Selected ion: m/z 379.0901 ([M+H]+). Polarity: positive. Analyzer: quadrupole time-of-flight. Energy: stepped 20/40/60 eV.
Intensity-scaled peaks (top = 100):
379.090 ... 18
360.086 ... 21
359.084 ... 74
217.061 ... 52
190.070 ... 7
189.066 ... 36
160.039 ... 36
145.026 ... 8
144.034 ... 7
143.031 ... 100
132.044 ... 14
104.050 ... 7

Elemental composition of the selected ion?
C18H14F3N2O4+
Precursor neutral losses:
FH (hydrogen fluoride) to 359.084
Formula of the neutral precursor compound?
C18H13F3N2O4
How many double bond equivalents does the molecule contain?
12
Structure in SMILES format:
CN1C(=O)c2ccc(NC(=O)COc3ccc(C(F)(F)F)cc3)cc2C1=O
